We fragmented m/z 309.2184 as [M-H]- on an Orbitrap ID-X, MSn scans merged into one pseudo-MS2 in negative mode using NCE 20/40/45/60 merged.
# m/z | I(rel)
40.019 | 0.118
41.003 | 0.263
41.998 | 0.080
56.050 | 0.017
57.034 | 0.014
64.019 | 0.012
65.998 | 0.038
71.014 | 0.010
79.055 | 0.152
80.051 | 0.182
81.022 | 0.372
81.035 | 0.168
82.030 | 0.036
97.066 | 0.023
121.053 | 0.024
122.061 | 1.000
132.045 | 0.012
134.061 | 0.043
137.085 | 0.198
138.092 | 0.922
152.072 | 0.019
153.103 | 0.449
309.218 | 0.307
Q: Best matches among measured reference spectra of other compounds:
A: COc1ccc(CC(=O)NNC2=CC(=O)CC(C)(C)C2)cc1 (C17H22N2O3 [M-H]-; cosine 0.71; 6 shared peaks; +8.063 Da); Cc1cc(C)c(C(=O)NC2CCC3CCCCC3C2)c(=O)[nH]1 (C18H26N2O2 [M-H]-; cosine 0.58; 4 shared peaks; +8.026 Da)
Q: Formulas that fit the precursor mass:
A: C17H30N2O3 (+0.1 ppm), C15H32F2N2S (+0.8 ppm), C11H31N6O2P (+3.4 ppm), C14H31FN2O4 (-3.6 ppm); 6 CHNOPSFCl formulas within 5 ppm
Q: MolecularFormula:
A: C17H30N2O3
Q: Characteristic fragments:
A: 41.998 = cyanate
Q: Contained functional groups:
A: amide, ketone, alcohol
Q: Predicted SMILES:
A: N(NC(=O)CCC(O)CCCCC)C1=CC(=O)CC(C)(C)C1
Q: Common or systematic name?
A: N'-(5,5-dimethyl-3-oxocyclohex-1-en-1-yl)-4-hydroxynonanehydrazide
